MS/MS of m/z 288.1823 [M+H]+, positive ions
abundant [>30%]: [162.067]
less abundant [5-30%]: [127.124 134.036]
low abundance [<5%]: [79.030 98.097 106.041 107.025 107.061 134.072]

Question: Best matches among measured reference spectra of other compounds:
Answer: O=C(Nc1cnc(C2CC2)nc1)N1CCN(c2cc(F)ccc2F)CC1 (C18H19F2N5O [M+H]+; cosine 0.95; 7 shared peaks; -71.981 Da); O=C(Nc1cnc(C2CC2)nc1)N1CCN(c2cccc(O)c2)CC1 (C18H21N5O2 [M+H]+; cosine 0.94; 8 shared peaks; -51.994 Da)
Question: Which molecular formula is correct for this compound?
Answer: C15H21N5O
Question: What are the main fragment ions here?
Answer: 162.067 C8H8N3O+; 134.036 C6H4N3O+; 127.124 C7H15N2+
Question: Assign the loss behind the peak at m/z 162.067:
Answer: C7H14N2
Question: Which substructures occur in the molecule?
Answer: tertiary amine, urea, piperazine, pyrimidine
Question: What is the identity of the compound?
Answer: 4-cyclopropyl-N-(2-cyclopropylpyrimidin-5-yl)piperazine-1-carboxamide
Question: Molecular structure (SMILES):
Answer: C1CC1N1CCN(C(=O)Nc2cnc(C3CC3)nc2)CC1
Question: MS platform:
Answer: Bruker timsTOF Pro 2
Question: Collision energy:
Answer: 20/40/60 eV combined
Question: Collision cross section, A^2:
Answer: 261.4
